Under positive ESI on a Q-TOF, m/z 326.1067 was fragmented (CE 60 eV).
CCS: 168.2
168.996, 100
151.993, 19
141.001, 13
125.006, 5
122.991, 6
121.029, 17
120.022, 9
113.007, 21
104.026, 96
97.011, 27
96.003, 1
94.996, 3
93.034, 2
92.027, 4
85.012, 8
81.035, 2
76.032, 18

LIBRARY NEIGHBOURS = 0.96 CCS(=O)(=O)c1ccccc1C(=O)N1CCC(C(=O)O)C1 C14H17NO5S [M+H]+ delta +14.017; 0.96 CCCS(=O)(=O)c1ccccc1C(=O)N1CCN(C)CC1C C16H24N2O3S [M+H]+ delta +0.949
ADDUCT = [M+H]+
NEUTRAL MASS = 325.0984
FORMULA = C15H19NO5S
PRECURSOR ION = C15H20NO5S+
FRAGMENTS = 168.996 C7H5O3S+, 151.993 C7H4O2S+, 113.007 C5H5OS+, 104.026 C7H4O+, 97.011 C5H5S+
NAME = 1-[2-(ethanesulfonyl)benzoyl]-3-methylpyrrolidine-3-carboxylic acid
SMILES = CCS(=O)(=O)c1ccccc1C(=O)N1CCC(C)(C(=O)O)C1
